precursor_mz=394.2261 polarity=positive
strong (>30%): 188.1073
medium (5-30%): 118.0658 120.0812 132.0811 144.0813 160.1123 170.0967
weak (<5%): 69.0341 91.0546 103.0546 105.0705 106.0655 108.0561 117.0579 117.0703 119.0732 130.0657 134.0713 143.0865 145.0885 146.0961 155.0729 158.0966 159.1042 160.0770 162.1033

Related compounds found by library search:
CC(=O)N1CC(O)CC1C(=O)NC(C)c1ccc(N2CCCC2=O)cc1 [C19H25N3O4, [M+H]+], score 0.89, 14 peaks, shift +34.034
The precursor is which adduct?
[M+H]+
Possible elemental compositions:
C18H33ClFN3O3 (-1.6 ppm), C22H27N5O2 (+6.0 ppm), C21H31NO6 (+9.4 ppm), C19H33F2NO3S (+9.9 ppm); 46 CHNOPSFCl formulas within 10 ppm
So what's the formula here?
C22H27N5O2
Give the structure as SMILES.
CC(NC(=O)C1CCN(c2cnccn2)CC1)c1ccc(N2CCCC2=O)cc1
MS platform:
Bruker timsTOF Pro 2
Collision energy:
60 eV
Collision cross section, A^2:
188.4
